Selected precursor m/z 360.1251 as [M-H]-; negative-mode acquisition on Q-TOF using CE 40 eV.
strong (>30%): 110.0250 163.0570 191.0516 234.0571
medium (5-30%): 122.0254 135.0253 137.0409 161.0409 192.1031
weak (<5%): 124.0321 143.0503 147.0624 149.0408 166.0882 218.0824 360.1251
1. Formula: C19H20FNO5
2. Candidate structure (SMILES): O=C(NCC1(C(=O)O)CCCC1)c1ccc(COc2ccc(F)cc2)o1
3. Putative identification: 1-[({5-[(4-fluorophenoxy)methyl]furan-2-yl}formamido)methyl]cyclopentane-1-carboxylic acid
